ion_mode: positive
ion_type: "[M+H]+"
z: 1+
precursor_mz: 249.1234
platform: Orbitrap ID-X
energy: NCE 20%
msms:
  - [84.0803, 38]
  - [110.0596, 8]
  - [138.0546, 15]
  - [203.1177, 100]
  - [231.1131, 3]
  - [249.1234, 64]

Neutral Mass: 248.1161
Precursor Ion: C13H17N2O3+
Fragments: 203.1177 C12H15N2O+, 138.0546 C7H8NO2+, 110.0596 C6H8NO+, 84.0803 C5H10N+
Neutral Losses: CH2O2 (formic acid (or H2O + CO)) to 203.1177
Diagnostic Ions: 84.0803 = tetrahydropyridinium (piperidine type)
Formula: C13H16N2O3
Rdbe: 7
Groups: carboxylic acid; amide; pyridine; piperidine
Smiles: Cc1cccc(C(=O)N2CCCCC2C(=O)O)n1
